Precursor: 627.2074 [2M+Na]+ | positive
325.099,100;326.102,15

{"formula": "C16H18N2O2S", "instrument": "Bruker timsTOF Pro 2", "collision_energy": "20/40/60 eV combined", "ccs": "247.8"}
